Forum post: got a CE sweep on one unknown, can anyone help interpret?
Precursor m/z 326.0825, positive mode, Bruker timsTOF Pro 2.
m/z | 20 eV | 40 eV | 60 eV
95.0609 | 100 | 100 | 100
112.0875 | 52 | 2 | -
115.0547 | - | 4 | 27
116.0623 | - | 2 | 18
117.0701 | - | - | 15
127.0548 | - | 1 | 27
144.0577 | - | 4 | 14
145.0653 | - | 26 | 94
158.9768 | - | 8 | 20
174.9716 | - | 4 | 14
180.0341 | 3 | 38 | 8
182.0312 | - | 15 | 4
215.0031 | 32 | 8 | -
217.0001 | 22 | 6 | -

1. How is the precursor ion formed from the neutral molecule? [M+H]+
2. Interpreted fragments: 215.0031 C10H9Cl2O+, 174.9716 C7H5Cl2O+, 158.9768 C7H5Cl2+, 145.0653 C10H9O+, 112.0875 C5H10N3+, 95.0609 C5H7N2+
3. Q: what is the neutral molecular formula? C15H17Cl2N3O
4. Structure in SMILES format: Cn1cnc(CNC2CCCOc3c2ccc(Cl)c3Cl)c1
5. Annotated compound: 8,9-dichloro-N-[(1-methyl-1H-imidazol-4-yl)methyl]-2,3,4,5-tetrahydro-1-benzoxepin-5-amine
